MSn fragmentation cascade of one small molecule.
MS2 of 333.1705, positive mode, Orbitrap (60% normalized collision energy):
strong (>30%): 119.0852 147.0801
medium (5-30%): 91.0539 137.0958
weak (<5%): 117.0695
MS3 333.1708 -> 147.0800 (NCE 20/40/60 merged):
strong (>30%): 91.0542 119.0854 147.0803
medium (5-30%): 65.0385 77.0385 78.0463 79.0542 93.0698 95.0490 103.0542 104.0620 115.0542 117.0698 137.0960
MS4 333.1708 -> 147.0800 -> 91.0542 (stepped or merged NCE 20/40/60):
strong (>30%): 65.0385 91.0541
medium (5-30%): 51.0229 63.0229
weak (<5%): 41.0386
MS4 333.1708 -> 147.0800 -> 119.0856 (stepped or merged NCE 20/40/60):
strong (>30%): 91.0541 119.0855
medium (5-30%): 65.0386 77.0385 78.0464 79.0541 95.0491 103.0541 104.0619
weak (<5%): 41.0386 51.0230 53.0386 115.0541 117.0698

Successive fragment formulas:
C20H21N4O+ -(C10H10N4)-> C10H11O+ -(C3H4O)-> C7H7+
C20H21N4O+ -(C10H10N4)-> C10H11O+ -(CO)-> C9H11+
adduct	[M+H]+
formula	C20H20N4O
smiles	Cc1cc(C)c(C(=O)NCc2nccnc2-c2cccnc2)c(C)c1
